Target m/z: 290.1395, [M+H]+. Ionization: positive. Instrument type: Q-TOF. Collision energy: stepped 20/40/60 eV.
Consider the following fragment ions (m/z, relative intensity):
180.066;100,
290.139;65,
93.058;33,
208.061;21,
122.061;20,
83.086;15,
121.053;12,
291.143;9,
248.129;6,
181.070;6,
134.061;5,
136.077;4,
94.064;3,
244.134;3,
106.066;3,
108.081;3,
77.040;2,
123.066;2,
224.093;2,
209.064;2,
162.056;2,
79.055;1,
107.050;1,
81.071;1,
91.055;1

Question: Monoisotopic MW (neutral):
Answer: 289.1314
Question: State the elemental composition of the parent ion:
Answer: C16H20NO4+
Question: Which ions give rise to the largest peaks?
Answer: 208.061 C10H10NO4+, 180.066 C9H10NO3+, 93.058 C6H7N+
Question: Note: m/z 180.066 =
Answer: C9H10NO3+
Question: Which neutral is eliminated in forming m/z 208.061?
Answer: C6H10
Question: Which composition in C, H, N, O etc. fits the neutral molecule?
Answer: C16H19NO4
Question: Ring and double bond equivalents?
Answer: 8
Question: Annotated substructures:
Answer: carboxylic acid, amide, benzene ring
Question: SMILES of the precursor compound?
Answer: Cc1cc(OCC(=O)O)ccc1NC(=O)CC1C=CCC1
